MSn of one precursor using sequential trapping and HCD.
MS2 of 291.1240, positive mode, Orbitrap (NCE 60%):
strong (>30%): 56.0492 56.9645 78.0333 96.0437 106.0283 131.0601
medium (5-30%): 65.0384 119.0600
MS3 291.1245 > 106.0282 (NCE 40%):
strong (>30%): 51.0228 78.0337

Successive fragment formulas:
C17H15N4O+ -(C11H11N3)-> C6H4NO+
Adduct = [M+H-H2O]+
Formula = C17H16N4O2
Class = Organoheterocyclic compounds > Azoles > Pyrazoles
Smiles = Cc1c(NC(=O)c2cccnc2)c(=O)n(-c2ccccc2)n1C
Name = nifenazone
